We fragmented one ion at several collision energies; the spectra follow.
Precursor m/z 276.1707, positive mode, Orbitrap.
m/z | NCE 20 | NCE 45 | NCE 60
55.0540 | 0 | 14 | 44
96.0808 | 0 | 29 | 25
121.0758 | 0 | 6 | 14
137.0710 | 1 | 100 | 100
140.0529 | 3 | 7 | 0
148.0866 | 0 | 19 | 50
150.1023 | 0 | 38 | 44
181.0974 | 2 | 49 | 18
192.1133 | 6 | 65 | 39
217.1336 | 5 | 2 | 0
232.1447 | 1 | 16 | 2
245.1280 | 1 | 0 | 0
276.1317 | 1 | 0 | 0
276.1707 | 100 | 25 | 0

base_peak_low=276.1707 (C15H22N3O2+); base_peak_high=137.0710 (C7H9N2O+)
adduct: [M+H]+
fragments: 232.1447 C13H18N3O+, 192.1133 C10H14N3O+, 150.1023 C8H12N3+, 148.0866 C8H10N3+, 137.0710 C7H9N2O+, 121.0758 C7H9N2+, 96.0808 C6H10N+, 55.0540 C4H7+
formula: C15H21N3O2
smiles: CN(C(=O)CC1CC1)c1ccc(N2CCOCC2)nc1
